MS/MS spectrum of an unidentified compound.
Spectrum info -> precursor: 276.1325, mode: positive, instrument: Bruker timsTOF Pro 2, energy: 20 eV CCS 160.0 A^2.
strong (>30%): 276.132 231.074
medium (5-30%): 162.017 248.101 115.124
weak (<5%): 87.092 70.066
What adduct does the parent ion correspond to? [M+H]+. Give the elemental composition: C12H16F3N3O. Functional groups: amide; tertiary amine; pyrrolidine; trifluoromethyl. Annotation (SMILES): CN(C)C1CCN(C(=O)c2c[nH]c(C(F)(F)F)c2)C1.
